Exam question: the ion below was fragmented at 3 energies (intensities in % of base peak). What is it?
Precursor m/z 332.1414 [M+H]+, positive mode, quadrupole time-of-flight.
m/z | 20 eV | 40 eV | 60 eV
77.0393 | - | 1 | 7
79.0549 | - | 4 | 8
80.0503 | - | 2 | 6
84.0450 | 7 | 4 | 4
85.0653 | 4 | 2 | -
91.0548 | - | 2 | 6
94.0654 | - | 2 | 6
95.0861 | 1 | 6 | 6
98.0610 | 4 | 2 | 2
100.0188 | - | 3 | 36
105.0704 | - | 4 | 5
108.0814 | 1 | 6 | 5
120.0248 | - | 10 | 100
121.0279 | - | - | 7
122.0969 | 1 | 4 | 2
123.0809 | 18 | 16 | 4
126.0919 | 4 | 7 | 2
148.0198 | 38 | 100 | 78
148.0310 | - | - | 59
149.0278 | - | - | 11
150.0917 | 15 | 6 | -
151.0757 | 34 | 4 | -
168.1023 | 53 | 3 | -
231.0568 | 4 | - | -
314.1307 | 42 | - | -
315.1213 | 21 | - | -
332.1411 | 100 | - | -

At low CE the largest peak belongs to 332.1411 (C17H19FN3O3+); by high CE, 120.0248 (C7H3FN+) is largest.
- Peak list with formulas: 314.1307 C17H17FN3O2+, 168.1023 C9H14NO2+, 151.0757 C9H11O2+, 150.0917 C9H12NO+, 149.0278 C8H4FNO+, 148.0198 C8H3FNO+, 123.0809 C8H11O+, 120.0248 C7H3FN+
- Which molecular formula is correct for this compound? C17H18FN3O3
- Structure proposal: N#Cc1cc(C(=O)NC2CCC(=O)NC2C2CCCO2)ccc1F
